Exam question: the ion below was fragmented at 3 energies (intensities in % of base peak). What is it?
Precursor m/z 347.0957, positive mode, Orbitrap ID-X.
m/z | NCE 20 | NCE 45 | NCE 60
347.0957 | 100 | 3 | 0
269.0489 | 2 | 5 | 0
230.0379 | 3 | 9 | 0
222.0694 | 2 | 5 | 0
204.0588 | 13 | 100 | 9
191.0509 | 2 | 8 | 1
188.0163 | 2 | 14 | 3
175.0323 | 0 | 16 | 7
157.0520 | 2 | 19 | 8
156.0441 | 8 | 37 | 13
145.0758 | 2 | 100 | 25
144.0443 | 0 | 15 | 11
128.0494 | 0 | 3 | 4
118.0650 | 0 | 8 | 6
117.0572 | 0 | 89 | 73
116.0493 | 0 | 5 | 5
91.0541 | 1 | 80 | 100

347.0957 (C19H15N4OS+) rules the low-energy spectrum, and 91.0541 (C7H7+) rules the high-energy one.
adduct: [M+H]+
fragments: 204.0588 C10H10N3S+, 188.0163 C10H6NOS+, 175.0323 C9H7N2S+, 156.0441 C10H6NO+, 144.0443 C9H6NO+, 117.0572 C8H7N+, 91.0541 C7H7+
formula: C19H14N4OS
smiles: c12ccccc1oc(C1=Nn3c(Cc4ccccc4)nnc3SC1)c2
